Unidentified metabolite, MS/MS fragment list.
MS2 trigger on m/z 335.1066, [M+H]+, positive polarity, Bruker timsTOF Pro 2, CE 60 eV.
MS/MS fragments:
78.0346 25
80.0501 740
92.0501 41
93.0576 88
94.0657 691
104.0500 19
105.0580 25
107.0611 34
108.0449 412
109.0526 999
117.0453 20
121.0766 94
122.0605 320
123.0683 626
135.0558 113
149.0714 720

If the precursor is [M+H]+, then M = 335.1066 - 1.0073 = 334.0993 Da.
Taking C16H18N2O4S from the 88 candidates at 10 ppm (+1.8 ppm error, RDBE 9).
Product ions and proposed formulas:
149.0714 C8H9N2O+, loss of C8H10O3S
135.0558 C7H7N2O+, loss of C9H12O3S
123.0683 C7H9NO+, loss of C9H10NO3S
122.0605 C7H8NO+, loss of C9H11NO3S
121.0766 C7H9N2+, loss of C9H10O4S
109.0526 C6H7NO+, loss of C10H12NO3S
108.0449 C6H6NO+, loss of C10H13NO3S
94.0657 C6H8N+, loss of C10H11NO4S
80.0501 C5H6N+, loss of C11H13NO4S
Structural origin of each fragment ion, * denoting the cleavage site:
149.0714 *N1CCOc2ncc(C)cc21
135.0558 *c1cnc2c(c1)N(*)CCO2
123.0683 *COc1ncc(C)cc1*
122.0605 *COc1ncc(C)cc1*
The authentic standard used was 1-(2-methoxy-5-methylbenzenesulfonyl)-7-methyl-1H,2H,3H-pyrido[2,3-b][1,4]oxazine, C16H18N2O4S, SMILES COc1ccc(C)cc1S(=O)(=O)N1CCOc2ncc(C)cc21.
Some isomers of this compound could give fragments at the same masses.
